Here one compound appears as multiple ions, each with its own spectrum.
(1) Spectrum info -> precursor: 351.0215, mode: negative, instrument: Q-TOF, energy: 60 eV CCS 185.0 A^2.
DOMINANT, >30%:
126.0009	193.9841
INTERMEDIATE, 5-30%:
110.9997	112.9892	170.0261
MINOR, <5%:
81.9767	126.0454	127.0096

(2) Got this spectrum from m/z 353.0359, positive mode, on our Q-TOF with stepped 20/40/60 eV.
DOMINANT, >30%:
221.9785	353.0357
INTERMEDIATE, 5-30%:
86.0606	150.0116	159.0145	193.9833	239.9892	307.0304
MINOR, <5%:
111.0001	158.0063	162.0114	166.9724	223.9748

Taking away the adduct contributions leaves 352.0288 from 351.0215 as [M-H]-; 352.0286 from 353.0359 as [M+H]+.
{"formula": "C15H13ClN2O4S", "fragments": "from the [M+H]+ precursor, 307.0304 C14H12ClN2O2S+; 221.9785 C10H5ClNOS+; 193.9833 C9H5ClNS+; 86.0606 C4H8NO+", "smiles": "O=C(O)C1CN(C(=O)c2csc(-c3ccc(Cl)cc3)n2)CCO1"}
